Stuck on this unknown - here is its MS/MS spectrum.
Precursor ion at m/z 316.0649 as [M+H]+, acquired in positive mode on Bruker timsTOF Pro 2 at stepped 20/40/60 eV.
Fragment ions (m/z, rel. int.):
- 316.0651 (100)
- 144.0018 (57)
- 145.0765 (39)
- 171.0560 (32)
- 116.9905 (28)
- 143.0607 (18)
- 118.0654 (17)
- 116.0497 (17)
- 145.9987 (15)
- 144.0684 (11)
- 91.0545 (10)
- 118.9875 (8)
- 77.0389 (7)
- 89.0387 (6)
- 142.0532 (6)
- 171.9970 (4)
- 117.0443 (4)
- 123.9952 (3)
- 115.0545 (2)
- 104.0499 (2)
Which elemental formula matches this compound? C16H11ClFN3O
Which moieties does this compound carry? amide; benzene ring; pyrazole; aryl fluoride; aryl chloride
Assigned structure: O=C(Nc1ccc(Cl)cc1F)c1ccc(-n2cccn2)cc1
